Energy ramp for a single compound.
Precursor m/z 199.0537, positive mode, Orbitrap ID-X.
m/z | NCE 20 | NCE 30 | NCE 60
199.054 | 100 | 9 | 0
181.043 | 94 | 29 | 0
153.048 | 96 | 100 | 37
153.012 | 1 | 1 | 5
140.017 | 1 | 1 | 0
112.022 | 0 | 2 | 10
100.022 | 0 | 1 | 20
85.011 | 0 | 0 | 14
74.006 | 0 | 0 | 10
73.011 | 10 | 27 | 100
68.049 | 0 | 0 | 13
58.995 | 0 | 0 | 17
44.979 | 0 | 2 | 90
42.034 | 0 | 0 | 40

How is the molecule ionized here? [M+H]+. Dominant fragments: 181.043 C8H9N2OS+; 153.048 C7H9N2S+; 100.022 C4H6NS+; 42.034 C2H4N+. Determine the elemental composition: C8H10N2O2S. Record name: 5-(cyclopropylamino)-3-methyl-1,2-thiazole-4-carboxylic acid. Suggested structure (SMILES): Cc1nsc(NC2CC2)c1C(=O)O.
